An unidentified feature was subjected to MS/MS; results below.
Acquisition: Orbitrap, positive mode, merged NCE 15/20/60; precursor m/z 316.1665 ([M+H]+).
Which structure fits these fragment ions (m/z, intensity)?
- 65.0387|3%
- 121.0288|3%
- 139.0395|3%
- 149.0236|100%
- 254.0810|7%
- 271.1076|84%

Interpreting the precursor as [M+H]+ gives M = 316.1665 - 1.0073, i.e. 315.1592 Da.
Candidates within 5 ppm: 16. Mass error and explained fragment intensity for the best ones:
C10H21N9OS +0.8 ppm, 55%
C9H23ClFN7O2 +2.0 ppm, 94%
C17H21N3O3 +3.0 ppm, 97%
C15H23F2N3S +3.6 ppm, 98%
Result: C17H21N3O3 (+3.0 ppm, RDBE 9). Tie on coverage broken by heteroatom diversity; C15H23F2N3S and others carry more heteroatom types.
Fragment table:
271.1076 C15H15N2O3+, loss of dimethylamine or ethylamine (C2H7N)
254.0810 C15H12NO3+, loss of C2H10N2
149.0236 C8H5O3+, loss of C9H17N3
121.0288 C7H5O2+, loss of C10H17N3O
Here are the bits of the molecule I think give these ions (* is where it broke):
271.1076 *C(CNC(=O)c1ccc2c(c1)OCO2)c1cccn1C
149.0236 *C(=O)c1ccc2c(c1)OCO2
121.0288 *c1ccc2c(c1)OCO2
All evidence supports C17H21N3O3 with the connectivity CN(C)C(CNC(=O)c1ccc2c(c1)OCO2)c1cccn1C.
A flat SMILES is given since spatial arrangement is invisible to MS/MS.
